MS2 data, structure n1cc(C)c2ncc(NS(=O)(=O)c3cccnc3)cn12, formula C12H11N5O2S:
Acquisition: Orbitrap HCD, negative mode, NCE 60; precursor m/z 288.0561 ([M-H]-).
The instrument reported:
94.0293 129
117.0449 58 C7H5N2-
119.0483 69 C6H5N3-
120.0560 163 C6H6N3-
141.9961 999 C5H4NO2S-
147.0666 73 C7H7N4-
170.0715 46
195.0670 134
197.0825 92
261.0445 69
